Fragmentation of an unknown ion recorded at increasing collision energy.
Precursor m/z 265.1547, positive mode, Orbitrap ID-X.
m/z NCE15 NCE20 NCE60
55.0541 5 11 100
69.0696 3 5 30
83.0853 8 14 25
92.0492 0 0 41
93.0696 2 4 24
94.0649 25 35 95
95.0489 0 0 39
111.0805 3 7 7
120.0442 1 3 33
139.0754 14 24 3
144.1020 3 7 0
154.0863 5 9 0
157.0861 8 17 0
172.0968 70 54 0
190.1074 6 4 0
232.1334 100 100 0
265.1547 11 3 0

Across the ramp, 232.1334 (C14H18NO2+) is the base peak at the low end and 55.0541 (C4H7+) at the high end.
{"adduct": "[M+H]+", "fragments": "232.1334 C14H18NO2+, 172.0968 C8H14NO3+, 157.0861 C8H13O3+, 139.0754 C8H11O2+, 120.0442 C7H6NO+, 95.0489 C6H7O+, 94.0649 C6H8N+, 93.0696 C7H9+", "formula": "C14H20N2O3", "class": "Benzene and substituted derivatives", "name": "Vorinostat", "smiles": "O=C(CCCCCCC(=O)Nc1ccccc1)NO", "reported_from": "Humicola fuscoatra"}
